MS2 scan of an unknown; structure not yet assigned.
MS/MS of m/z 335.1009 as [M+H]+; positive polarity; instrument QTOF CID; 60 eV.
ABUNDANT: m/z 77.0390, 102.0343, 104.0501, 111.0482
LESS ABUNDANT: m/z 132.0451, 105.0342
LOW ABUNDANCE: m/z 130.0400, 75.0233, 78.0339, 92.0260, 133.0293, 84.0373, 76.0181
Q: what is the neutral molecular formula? C17H13F3N2O2. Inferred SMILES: O=C(Cc1noc2ccccc12)N(CC(F)F)c1ccc(F)cc1.
